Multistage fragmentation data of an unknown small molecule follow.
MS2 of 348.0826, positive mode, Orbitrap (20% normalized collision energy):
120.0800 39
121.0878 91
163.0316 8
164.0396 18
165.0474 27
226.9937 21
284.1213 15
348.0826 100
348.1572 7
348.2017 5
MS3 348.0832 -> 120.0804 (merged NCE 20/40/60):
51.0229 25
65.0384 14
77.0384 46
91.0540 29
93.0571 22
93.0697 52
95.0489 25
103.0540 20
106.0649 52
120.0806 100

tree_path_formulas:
C16H18N3O2S2+ -(C8H8N2O2S2)-> C8H10N+
- What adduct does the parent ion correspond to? [M+H]+
- Composition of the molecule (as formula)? C16H17N3O2S2
- Connectivity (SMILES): CCc1ccc(NS(=O)(=O)c2cc(-c3ccn[nH]3)sc2C)cc1
